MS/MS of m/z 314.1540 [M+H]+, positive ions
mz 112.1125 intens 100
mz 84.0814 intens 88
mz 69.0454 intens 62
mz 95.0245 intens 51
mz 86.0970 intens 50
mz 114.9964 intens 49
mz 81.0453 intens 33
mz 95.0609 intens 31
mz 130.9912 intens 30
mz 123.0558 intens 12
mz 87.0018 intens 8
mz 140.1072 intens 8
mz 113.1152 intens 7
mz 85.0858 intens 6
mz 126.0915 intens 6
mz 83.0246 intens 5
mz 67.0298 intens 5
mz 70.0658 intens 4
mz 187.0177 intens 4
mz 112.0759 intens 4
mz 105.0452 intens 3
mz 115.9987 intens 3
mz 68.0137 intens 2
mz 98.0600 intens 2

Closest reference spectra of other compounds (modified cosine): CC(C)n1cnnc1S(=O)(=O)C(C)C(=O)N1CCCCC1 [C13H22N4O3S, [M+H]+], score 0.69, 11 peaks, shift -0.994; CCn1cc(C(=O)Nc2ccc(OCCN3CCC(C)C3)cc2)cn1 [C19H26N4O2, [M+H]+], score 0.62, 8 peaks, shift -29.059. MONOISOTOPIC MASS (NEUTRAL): 313.1460. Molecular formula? C14H23N3O3S. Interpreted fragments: 130.9912 C3H3N2O2S+, 114.9964 C3H3N2OS+, 112.1125 C7H14N+, 95.0609 C5H7N2+, 87.0018 C2H3N2S+, 86.0970 C5H12N+, 84.0814 C5H10N+, 69.0454 C3H5N2+. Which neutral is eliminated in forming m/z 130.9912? C11H21NO. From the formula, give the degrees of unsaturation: 5. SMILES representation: C1CCCN(C(=O)C(C)S(=O)(=O)c2nccn2C(C)C)C1. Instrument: Bruker timsTOF Pro 2. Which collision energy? 60 eV. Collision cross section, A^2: 170.5.
